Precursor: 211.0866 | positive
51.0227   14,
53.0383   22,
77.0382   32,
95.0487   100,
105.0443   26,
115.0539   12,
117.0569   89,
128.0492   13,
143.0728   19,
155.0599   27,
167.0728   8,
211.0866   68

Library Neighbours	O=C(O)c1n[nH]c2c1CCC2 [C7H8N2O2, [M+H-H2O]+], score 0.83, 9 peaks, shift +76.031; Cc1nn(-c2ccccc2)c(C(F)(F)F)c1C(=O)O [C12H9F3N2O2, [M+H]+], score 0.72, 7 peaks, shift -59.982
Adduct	[M+H-H2O]+
Formula	C13H12N2O2
Diagnostic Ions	77.0382 = phenyl
Smiles	O=C(O)c1nn(-c2ccccc2)c2c1CCC2
Instrument	Orbitrap ID-X
Collision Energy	stepped or merged NCE 20/45/60
